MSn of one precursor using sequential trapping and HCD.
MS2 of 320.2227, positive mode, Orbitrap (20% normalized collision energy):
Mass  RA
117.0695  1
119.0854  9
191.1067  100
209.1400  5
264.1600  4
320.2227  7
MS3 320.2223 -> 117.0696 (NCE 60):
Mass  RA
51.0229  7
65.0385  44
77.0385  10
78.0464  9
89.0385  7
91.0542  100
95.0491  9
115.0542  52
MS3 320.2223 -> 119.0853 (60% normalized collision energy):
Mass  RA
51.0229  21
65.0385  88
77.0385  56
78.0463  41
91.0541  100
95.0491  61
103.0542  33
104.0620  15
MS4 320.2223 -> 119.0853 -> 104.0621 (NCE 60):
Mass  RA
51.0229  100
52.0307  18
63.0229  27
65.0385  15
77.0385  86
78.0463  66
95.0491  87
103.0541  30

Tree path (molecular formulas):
C19H30NO3+ -(C10H21NO3)-> C9H9+
C19H30NO3+ -(C10H19NO3)-> C9H11+ -(CH3)-> C8H8+
ADDUCT: [M+H]+
FORMULA: C19H29NO3
SMILES: Cc1cc(C2OCCO2)c(C)cc1CNC1CCOC(C)(C)C1
